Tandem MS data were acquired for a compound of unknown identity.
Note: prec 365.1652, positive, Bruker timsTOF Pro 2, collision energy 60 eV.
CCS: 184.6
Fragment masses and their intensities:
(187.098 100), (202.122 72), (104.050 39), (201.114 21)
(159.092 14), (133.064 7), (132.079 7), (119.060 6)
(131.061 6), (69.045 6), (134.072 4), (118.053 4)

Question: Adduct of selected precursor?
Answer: [M+H]+
Question: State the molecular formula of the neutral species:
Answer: C17H24N4O3S
Question: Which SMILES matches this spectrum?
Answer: CC(C)c1n[nH]c(-c2ccccc2NS(=O)(=O)CC2CCCCO2)n1
